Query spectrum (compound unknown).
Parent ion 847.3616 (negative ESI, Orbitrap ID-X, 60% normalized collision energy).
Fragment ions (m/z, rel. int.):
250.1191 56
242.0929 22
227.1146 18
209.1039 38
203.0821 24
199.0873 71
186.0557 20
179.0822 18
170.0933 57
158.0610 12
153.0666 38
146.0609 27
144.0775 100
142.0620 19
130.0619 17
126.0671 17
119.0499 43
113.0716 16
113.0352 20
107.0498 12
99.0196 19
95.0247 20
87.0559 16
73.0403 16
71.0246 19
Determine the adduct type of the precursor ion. [M+HCOO]-. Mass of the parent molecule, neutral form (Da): 802.3650. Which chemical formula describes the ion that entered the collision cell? C41H51N8O12-. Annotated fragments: 250.1191 C12H16N3O3-; 209.1039 C9H13N4O2-; 199.0873 C12H11N2O-; 170.0933 C7H12N3O2-; 153.0666 C7H9N2O2-; 146.0609 C9H8NO-; 144.0775 C5H10N3O2-; 119.0499 C8H7O-. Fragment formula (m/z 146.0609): C9H8NO-. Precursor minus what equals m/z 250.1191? C29H35N5O9. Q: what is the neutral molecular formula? C40H50N8O10. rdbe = 20. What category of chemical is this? Carboxylic acids and derivatives / Amino acids, peptides, and analogues. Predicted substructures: amide; phenol; alcohol; primary amine; benzene ring; pyrrolidine. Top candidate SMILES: CC(NC(=O)C(N)Cc1ccc(O)cc1)C(=O)NC(Cc1ccccc1)C(=O)NCC(=O)NC(Cc1ccc(O)cc1)C(=O)N1CCCC1C(=O)NC(CO)C(N)=O. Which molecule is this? Dermorphin. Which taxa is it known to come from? Agalychnis callidryas.
